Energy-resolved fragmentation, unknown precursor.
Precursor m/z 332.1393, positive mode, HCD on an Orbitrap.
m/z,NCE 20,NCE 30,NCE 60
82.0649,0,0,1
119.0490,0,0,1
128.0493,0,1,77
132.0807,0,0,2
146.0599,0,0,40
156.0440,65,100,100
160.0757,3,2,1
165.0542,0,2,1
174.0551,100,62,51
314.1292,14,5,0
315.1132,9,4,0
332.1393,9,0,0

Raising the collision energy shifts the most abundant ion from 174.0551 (C10H8NO2+) to 156.0440 (C10H6NO+).
- Note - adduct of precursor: [M+H]+
- Exercise: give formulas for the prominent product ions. 314.1292 C20H16N3O+, 174.0551 C10H8NO2+, 156.0440 C10H6NO+, 146.0599 C9H8NO+, 128.0493 C9H6N+
- Determine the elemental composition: C20H17N3O2
- Annotated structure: c1(C(=O)N2CCCc3c(C(N)=O)cccc32)cccc2cccnc12
- Best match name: 1-(quinoline-8-carbonyl)-1,2,3,4-tetrahydroquinoline-5-carboxamide
